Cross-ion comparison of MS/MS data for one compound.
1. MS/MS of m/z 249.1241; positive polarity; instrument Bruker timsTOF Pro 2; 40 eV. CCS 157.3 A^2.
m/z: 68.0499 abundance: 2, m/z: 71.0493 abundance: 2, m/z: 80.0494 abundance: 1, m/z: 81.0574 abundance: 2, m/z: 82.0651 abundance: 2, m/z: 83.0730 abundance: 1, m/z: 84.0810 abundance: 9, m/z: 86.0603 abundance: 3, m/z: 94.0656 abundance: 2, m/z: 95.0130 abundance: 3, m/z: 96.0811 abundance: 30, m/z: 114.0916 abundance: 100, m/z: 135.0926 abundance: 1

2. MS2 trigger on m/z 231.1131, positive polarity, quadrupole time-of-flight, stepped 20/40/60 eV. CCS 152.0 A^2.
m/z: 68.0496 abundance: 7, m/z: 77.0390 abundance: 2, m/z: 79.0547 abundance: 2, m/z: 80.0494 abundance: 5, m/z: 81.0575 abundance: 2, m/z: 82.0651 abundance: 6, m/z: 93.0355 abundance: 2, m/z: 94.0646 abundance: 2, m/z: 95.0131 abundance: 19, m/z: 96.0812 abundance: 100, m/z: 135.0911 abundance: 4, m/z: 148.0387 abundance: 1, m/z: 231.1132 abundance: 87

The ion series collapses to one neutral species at 248.1168 from 249.1241 as [M+H]+; 248.1164 from 231.1131 as [M+H-H2O]+.
Neutral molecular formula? C13H16N2O3
MS2 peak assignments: from the [M+H]+ precursor, 114.0916 C6H12NO+, 96.0811 C6H10N+, 84.0810 C5H10N+
What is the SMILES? C(c1cc(-c2ccco2)on1)N1CCCC(O)C1
